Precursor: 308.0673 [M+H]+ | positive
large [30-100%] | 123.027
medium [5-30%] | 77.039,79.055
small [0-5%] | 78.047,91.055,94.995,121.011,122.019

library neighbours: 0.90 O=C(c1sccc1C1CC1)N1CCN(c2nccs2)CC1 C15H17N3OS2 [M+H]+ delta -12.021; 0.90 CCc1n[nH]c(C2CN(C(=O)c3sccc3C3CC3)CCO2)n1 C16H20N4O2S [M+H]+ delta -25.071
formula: C14H11F2N3OS
fragments: 123.027 C7H7S+
smiles: O=c1n(Cc2ccc(SC(F)F)cc2)nc2ccccn12
instrument: Bruker timsTOF Pro 2
collision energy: 60 eV
